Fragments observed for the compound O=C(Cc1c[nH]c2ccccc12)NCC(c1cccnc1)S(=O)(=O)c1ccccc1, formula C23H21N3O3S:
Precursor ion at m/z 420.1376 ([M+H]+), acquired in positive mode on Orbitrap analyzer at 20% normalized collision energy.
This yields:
HIGH: [246.058 / 263.084 / 420.137]
MID: [121.076 / 130.065 / 278.129]
LOW: [175.087 / 234.058 / 279.137]
